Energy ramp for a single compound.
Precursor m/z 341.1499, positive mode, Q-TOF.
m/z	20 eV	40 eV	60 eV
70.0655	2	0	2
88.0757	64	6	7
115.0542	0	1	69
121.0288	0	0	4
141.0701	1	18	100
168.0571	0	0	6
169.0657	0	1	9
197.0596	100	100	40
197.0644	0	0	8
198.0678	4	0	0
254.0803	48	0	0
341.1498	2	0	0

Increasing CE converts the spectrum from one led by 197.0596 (C13H9O2+) to one led by 141.0701 (C11H9+).
Q: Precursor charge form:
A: [M+H]+
Q: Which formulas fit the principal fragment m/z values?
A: 254.0803 C15H12NO3+, 197.0596 C13H9O2+, 141.0701 C11H9+, 88.0757 C4H10NO+
Q: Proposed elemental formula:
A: C19H20N2O4
Q: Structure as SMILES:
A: O=C(NCC(=O)N1CCOCC1)c1ccc(Oc2ccccc2)cc1
Q: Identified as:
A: N-[2-(morpholin-4-yl)-2-oxoethyl]-4-phenoxybenzamide
